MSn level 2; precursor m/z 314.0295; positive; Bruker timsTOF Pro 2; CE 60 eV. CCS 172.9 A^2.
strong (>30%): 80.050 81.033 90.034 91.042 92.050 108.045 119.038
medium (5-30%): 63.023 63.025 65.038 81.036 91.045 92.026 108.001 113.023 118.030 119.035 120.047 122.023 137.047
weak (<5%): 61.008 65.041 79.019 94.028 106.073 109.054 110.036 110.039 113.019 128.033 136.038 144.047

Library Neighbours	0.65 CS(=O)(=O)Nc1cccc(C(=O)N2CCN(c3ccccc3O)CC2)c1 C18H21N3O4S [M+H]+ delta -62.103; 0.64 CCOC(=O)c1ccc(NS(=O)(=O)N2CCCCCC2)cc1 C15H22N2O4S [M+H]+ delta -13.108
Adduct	[M+H]+
Neutral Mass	313.0220
Candidate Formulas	C13H9F2NO4S (+0.6 ppm), C7H15Cl2F2N3O2S (-2.5 ppm), C9H12ClNO9 (+6.9 ppm), C10H9Cl2N7O (-7.5 ppm); 71 CHNOPSFCl formulas within 10 ppm
Formula	C13H9F2NO4S
Smiles	O=C(O)c1ccc(NS(=O)(=O)c2cc(F)cc(F)c2)cc1
Name	4-(3,5-difluorobenzenesulfonamido)benzoic acid
